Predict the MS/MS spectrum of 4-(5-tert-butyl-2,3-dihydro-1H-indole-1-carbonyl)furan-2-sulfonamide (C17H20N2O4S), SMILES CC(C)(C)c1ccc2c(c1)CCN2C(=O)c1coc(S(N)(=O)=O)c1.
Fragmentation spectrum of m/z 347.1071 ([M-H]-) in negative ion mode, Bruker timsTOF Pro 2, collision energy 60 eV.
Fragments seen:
# mz, Height
65.0034, 3.8
77.9655, 70.9
156.0816, 10.4
157.0898, 3.9
172.1135, 100.0
174.1290, 31.5
Collision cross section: 198.1
